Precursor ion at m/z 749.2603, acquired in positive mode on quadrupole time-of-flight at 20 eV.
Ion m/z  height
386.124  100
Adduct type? [2M+Na]+
Identify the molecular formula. C18H22ClN3O3
